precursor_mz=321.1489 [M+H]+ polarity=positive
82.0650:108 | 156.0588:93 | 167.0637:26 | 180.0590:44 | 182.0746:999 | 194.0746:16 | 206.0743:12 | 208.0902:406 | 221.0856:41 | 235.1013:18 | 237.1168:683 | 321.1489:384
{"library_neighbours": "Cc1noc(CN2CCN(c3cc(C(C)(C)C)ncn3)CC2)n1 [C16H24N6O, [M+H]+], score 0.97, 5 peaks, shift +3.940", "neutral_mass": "320.1419", "candidate_formulas": "C13H22ClFN4O2 (+0.3 ppm), C14H20N6OS (-1.0 ppm), C8H19F3N6O4 (-1.1 ppm), C19H22F2S (+1.9 ppm), C10H23ClF2N4O3 (-3.3 ppm); 20 CHNOPSFCl formulas within 5 ppm", "formula": "C14H20N6OS", "fragments": "237.1168 C11H17N4S+, 221.0856 C10H13N4S+, 208.0902 C10H14N3S+, 182.0746 C8H12N3S+, 180.0590 C8H10N3S+, 156.0588 C6H10N3S+, 82.0650 C5H8N+", "rdbe": "8", "smiles": "CSc1ncc(C)c(N2CCN(Cc3noc(C)n3)CC2)n1", "instrument": "Orbitrap ID-X", "collision_energy": "30% (normalized)"}
